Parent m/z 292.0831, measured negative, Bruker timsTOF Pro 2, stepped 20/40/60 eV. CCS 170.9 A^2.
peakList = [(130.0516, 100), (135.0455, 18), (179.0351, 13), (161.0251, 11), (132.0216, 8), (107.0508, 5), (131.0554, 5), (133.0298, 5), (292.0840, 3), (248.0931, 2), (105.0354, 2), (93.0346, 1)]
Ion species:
[M-H]-
Predicted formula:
C14H15NO6
Inferred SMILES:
O=C(O)C1COCCN1C(=O)Cc1ccc2c(c1)OCO2
State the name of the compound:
4-[2-(1,3-dioxaindan-5-yl)acetyl]morpholine-3-carboxylic acid
